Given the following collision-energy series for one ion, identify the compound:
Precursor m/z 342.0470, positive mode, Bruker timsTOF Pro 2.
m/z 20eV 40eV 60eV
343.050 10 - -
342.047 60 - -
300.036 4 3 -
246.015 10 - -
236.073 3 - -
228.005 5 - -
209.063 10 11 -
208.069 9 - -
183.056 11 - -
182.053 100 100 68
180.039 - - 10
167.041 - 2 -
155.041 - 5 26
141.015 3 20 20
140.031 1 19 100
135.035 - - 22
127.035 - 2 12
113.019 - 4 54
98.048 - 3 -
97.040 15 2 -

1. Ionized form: [M+H]+
2. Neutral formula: C12H9F2N5O3S
3. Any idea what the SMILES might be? Cc1nc(CS(=O)(=O)c2nc(-c3cc(F)cc(F)c3)n[nH]2)no1
